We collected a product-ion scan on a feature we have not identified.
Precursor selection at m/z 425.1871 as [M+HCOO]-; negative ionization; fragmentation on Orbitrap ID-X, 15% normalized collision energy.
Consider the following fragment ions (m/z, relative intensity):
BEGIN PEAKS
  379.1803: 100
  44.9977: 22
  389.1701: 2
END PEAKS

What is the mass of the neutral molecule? 380.1889. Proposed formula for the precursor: C27H25N2O3-. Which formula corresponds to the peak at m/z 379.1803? C26H23N2O-. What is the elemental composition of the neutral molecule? C26H24N2O. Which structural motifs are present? amide, benzene ring, pyridine. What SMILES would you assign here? c1(C)c(-c2ccccc2)nc2ccccc2c1C(=O)NC(CC)c1ccccc1.
